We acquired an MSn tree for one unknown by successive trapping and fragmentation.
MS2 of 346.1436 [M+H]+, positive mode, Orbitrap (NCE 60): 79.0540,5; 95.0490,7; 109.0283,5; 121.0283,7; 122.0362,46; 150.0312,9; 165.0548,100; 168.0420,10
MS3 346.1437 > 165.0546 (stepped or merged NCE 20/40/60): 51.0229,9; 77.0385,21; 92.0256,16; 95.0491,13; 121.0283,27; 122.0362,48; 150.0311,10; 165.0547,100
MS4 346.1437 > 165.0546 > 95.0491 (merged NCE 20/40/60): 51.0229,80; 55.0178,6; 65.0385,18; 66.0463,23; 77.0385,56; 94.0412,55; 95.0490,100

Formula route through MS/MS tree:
C22H20NO3+ -(C13H11N)-> C9H9O3+ -(C3H2O2)-> C6H7O+
Composition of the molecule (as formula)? C22H19NO3
So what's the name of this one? N-(9H-fluoren-2-yl)-2,3-dimethoxybenzamide
Assigned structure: COc1cccc(C(=O)Nc2ccc3c(c2)Cc2ccccc2-3)c1OC
